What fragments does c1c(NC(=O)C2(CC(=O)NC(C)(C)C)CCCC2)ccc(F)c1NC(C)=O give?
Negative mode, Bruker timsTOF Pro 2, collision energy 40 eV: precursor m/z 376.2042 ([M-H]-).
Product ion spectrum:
167.0626 (1.000) 125.0524 (0.540) 147.0566 (0.250) 104.0381 (0.075) 208.1351 (0.051)
Collision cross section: 193.3
